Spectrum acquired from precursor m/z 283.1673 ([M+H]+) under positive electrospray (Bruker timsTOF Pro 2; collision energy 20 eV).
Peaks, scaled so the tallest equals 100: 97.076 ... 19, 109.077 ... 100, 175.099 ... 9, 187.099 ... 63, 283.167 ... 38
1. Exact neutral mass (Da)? 282.1593
2. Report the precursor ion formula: C15H19N6+
3. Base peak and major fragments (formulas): 187.099 C10H11N4+, 109.077 C6H9N2+, 97.076 C5H9N2+
4. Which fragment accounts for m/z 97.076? C5H9N2+
5. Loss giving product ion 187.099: C5H8N2
6. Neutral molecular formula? C15H18N6
7. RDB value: 10
8. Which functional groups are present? aniline nitrogen, benzene ring, pyrazole
9. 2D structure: Cc1c(CNc2cccc(-c3ncn(C)n3)c2)cnn1C
